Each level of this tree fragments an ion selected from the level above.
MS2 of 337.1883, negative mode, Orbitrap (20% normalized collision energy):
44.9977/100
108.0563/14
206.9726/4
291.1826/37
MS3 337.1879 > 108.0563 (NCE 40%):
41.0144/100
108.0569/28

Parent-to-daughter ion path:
C16H25N4O4- -(C11H19NO4)-> C5H6N3-
Q: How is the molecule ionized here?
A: [M+HCOO]-
Q: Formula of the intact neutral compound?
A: C15H24N4O2
Q: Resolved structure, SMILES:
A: CC(Cn1cc(C2CC2)nn1)NC(=O)C1(C)CCCOC1
